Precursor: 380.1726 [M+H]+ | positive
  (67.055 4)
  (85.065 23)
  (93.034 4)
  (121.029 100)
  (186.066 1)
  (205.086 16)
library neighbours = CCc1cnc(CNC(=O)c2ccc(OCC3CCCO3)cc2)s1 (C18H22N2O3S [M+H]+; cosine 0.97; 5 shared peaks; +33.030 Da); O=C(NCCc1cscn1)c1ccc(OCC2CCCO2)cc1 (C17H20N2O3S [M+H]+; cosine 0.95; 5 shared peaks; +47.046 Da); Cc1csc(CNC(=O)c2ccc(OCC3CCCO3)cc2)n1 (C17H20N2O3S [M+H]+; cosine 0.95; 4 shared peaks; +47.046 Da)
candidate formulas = C20H21N5O3 (+2.3 ppm), C17H22F5N3O (-7.9 ppm), C12H28F2N3O6P (-8.1 ppm), C14H26ClN5O5 (+8.1 ppm); 77 CHNOPSFCl formulas within 10 ppm
formula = C20H21N5O3
precursor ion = C20H22N5O3+
fragments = 205.086 C12H13O3+; 121.029 C7H5O2+; 85.065 C5H9O+
smiles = Cc1ccc(-n2nccc2NC(=O)c2ccc(OCC3CCCO3)cc2)nn1
instrument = Bruker timsTOF Pro 2
collision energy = 40 eV
ccs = 198.6
